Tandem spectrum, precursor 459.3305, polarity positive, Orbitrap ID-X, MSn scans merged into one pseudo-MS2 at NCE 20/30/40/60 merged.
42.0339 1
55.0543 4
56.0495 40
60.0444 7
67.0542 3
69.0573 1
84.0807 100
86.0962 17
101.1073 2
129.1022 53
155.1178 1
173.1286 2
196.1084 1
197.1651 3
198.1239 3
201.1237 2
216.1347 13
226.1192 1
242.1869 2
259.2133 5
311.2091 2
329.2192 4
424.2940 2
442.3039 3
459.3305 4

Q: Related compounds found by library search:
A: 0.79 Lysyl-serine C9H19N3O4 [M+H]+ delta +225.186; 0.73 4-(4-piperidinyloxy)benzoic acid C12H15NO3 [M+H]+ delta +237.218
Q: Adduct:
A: [M+H]+
Q: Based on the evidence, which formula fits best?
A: C21H42N6O5
Q: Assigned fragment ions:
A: 329.2192 C15H29N4O4+, 259.2133 C12H27N4O2+, 216.1347 C9H18N3O3+, 129.1022 C6H13N2O+, 86.0962 C5H12N+, 84.0807 C5H10N+, 60.0444 C2H6NO+, 56.0495 C3H6N+
Q: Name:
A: LSKL, Inhibitor of Thrombospondin (TSP-1)
Q: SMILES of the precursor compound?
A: CC(C)CC(N)C(=O)NC(CO)C(=O)NC(CCCCN)C(=O)NC(CC(C)C)C(N)=O
